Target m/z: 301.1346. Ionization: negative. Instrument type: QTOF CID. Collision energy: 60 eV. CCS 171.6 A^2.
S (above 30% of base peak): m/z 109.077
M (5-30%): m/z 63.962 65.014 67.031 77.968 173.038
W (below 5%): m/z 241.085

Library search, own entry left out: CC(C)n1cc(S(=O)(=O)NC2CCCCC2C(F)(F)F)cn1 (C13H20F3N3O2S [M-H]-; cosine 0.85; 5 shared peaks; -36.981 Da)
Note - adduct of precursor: [M-H]-
Exact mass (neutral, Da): 302.1413
Formula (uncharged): C12H22N4O3S
Which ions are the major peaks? 109.077 C6H9N2-, 67.031 C3H3N2-, 63.962 O2S-
Functional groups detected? primary amine, sulfonamide, pyrazole
Predicted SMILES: c1(S(=O)(=O)NC2(CN)CCOCC2)cnn(C(C)C)c1
